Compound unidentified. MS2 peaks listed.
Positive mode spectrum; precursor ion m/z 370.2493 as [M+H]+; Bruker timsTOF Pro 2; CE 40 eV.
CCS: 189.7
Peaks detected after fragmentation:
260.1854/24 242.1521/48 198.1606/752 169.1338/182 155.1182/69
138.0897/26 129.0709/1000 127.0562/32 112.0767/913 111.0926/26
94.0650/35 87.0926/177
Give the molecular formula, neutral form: C22H31N3O2. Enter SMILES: O=C1CCC(N2CCN(C(=O)CC3CCc4ccccc4C3)CC2)CCN1.
